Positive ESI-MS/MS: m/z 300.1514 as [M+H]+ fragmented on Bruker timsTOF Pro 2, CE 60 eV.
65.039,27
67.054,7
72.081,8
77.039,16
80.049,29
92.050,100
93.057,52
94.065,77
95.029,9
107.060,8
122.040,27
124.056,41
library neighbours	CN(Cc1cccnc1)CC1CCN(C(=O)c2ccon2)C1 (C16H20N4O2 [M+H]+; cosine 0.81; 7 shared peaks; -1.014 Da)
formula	C17H18FN3O
fragments	124.056 C7H7FN+, 122.040 C7H5FN+, 94.065 C6H8N+, 93.057 C6H7N+, 92.050 C6H6N+, 80.049 C5H6N+, 77.039 C6H5+, 65.039 C5H5+
diagnostic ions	77.039 = phenyl
rdbe	10
smiles	CN(Cc1cccnc1)C1CCN(c2ccccc2F)C1=O
name	1-(2-fluorophenyl)-3-{methyl[(pyridin-3-yl)methyl]amino}pyrrolidin-2-one
